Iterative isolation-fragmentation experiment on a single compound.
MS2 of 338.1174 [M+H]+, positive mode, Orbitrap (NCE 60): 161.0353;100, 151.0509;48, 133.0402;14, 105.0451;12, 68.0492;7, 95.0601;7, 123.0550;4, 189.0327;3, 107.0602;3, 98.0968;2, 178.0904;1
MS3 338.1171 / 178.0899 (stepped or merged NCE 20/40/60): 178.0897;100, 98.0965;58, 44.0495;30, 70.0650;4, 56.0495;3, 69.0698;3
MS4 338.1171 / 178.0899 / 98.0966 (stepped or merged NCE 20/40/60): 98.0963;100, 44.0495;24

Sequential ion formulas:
C15H20N3O4S+, minus C8H4N2O2 gives C7H16NO2S+, minus CH4O2S gives C6H12N+
Formula	C15H19N3O4S
Smiles	CS(=O)(=O)C1CCCN(C(=O)c2ccc3[nH]c(=O)[nH]c3c2)CC1
